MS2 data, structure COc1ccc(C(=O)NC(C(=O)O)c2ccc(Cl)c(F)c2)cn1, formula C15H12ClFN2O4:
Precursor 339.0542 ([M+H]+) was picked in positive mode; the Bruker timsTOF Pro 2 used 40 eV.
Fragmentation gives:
m/e  RA
106.029  14
108.045  20
109.053  20
136.040  16
138.056  27
143.006  15
149.072  49
153.067  47
163.051  96
278.026  29
293.050  100
